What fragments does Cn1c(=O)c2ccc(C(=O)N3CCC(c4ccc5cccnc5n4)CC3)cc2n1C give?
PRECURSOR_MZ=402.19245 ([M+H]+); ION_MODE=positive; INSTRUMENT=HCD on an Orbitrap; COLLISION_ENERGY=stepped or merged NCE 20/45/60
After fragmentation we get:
402.19209:842[C23H24N5O2+] 212.11837:57[C13H14N3+] 193.06078:67 189.06583:999[C10H9N2O2+] 169.07616:35[C11H9N2+] 161.07091:991[C9H9N2O+] 157.07603:33[C10H9N2+] 146.04758:47[C8H6N2O+]
